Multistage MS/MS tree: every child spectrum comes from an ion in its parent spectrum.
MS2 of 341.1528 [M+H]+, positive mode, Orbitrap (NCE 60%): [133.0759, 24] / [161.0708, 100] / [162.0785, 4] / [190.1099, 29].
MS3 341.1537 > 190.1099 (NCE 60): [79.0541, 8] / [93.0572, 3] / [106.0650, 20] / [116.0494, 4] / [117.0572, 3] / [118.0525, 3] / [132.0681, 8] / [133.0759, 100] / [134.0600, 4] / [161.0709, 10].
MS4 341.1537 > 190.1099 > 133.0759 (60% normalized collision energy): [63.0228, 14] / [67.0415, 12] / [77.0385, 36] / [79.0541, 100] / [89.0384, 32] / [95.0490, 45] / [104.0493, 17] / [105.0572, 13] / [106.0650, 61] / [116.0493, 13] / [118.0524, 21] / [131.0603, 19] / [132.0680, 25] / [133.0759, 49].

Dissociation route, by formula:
C16H25N2O4S+ -(C5H11O3S)-> C11H14N2O+ -(C3H5O)-> C8H9N2+
Formula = C16H24N2O4S
Smiles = CCN1C(=O)CCc2cc(NS(=O)(=O)CCOC(C)C)ccc21
